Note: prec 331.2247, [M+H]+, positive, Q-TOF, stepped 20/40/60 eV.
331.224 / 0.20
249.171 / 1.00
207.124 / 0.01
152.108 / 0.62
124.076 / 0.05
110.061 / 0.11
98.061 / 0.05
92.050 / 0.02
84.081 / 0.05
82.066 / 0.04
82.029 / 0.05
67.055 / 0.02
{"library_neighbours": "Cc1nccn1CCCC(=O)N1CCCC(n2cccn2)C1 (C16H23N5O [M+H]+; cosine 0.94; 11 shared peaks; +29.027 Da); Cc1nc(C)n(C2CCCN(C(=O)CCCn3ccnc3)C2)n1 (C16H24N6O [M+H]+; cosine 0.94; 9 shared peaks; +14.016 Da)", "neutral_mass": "330.2168", "formula": "C17H26N6O", "diagnostic_ions": "84.081 = tetrahydropyridinium (piperidine type)", "groups": "amide, piperidine, imidazole", "smiles": "Cc1nc(C)n(C2CCCN(C(=O)CCCn3ccnc3C)C2)n1", "name": "1-[3-(3,5-dimethyl-1H-1,2,4-triazol-1-yl)piperidin-1-yl]-4-(2-methyl-1H-imidazol-1-yl)butan-1-one"}
